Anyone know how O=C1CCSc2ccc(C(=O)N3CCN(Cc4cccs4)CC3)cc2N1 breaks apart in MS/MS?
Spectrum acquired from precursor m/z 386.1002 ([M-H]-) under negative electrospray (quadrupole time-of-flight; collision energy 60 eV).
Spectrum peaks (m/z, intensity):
big peaks (above 30% of base peak)	260.0508 [C12H10N3O2S-]
mid-size peaks (5-30%)	163.0132; 218.0152 [C10H6N2O2S-]
small peaks (below 5%)	217.0100; 358.0673 [C17H16N3O2S2-]
Collision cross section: 205.5
